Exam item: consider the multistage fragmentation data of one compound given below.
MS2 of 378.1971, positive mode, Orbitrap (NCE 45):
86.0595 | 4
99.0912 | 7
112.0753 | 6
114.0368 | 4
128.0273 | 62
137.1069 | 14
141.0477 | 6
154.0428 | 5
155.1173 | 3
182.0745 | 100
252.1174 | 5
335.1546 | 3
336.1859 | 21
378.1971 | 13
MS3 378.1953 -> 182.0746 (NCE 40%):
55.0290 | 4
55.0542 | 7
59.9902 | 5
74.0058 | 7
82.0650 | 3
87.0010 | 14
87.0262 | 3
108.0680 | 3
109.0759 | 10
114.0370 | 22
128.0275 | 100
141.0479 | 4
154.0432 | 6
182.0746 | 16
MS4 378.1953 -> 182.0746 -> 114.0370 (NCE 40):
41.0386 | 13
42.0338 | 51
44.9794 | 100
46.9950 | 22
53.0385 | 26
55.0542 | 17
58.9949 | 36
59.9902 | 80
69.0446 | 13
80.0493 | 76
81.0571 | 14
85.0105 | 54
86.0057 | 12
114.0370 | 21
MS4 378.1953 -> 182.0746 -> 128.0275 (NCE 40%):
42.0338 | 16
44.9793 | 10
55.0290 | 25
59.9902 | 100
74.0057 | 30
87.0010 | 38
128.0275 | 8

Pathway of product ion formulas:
C18H28N5O2S+ -(C10H16N2O2)-> C8H12N3S+ -(C4H6)-> C4H6N3S+
{"adduct": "[M+H]+", "formula": "C18H27N5O2S", "smiles": "C1CN(CC#CCOC2CCN(c3nc(C)ns3)CC2)CCN1C(C)=O"}
